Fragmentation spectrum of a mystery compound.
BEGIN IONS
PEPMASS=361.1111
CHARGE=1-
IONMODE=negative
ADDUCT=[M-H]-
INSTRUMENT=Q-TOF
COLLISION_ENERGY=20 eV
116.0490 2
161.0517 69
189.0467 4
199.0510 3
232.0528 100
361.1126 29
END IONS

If [M-H]- is correct, the neutral compound is 361.1111 + 1.0073 = 362.1184 Da.
Taking C20H15FN4O2 from the 113 candidates at 10 ppm (+1.3 ppm error, RDBE 15).
The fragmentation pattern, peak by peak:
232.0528 C11H7FN3O2-, loss of C9H7N
199.0510 C11H7N2O2-, loss of C9H7FN2
189.0467 C10H6FN2O-, loss of C10H8N2O
161.0517 C9H6FN2-, loss of C11H8N2O2
Interpreted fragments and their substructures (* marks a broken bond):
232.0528 *NC(=O)C(=O)Nc1cnc2c(F)cccc2c1
199.0510 *C(=O)C(=O)NCCc1ccc(C#N)cc1
189.0467 *C(=O)Nc1cnc2c(F)cccc2c1
161.0517 *Nc1cnc2c(F)cccc2c1
Taken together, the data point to c1cc(C#N)ccc1CCNC(=O)C(=O)Nc1cnc2c(F)cccc2c1 (C20H15FN4O2).
Similar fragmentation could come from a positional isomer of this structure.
